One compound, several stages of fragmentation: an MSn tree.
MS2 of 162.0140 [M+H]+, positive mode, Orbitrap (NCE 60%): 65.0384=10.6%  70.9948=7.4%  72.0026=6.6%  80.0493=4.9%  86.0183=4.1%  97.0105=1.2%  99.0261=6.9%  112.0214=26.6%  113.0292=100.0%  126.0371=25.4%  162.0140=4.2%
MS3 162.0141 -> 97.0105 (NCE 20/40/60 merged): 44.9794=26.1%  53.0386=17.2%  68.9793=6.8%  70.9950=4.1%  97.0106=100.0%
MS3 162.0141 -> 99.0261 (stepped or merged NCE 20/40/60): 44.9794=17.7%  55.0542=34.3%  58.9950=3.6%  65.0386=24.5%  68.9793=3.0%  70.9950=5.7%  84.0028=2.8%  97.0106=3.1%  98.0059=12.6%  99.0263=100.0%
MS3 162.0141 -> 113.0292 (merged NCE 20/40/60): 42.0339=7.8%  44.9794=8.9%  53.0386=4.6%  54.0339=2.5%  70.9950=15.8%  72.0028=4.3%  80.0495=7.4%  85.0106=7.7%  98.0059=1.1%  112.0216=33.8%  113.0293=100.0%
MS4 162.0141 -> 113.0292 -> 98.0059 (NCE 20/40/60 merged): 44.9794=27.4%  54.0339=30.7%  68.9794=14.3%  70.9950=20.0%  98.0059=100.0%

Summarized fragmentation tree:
C6H9ClNS+ -(CH4ClN)-> C5H5S+
C6H9ClNS+ -(CH2Cl)-> C5H7NS+ -(CH3)-> C4H4NS+
1. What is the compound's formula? C6H8ClNS
2. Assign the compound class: Organoheterocyclic compounds > Azoles > Thiazoles
3. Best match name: Clomethiazole
4. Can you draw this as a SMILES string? n1csc(CCCl)c1C
